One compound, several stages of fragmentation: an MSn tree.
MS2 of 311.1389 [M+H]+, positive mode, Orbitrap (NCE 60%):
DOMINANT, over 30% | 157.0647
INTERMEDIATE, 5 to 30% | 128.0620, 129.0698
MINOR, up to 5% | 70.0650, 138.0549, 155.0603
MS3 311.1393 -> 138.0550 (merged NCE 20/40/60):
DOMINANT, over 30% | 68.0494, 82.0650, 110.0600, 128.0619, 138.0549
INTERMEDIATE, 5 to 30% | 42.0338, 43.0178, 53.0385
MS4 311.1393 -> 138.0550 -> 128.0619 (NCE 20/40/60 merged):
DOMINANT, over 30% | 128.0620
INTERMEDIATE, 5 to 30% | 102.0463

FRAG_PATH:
C18H19N2O3+ -(C11H11NO)-> C7H8NO2+
formula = C18H18N2O3
smiles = Cc1noc(C)c1CC(=O)NCc1ccc(-c2ccoc2)cc1
